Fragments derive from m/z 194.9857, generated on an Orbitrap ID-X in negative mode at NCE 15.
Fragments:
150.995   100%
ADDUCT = [M-H]-
FORMULA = C9H5ClO3
GROUPS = carboxylic acid; benzene ring; furan; aryl chloride
SMILES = Clc1c(C(=O)O)oc2ccccc12
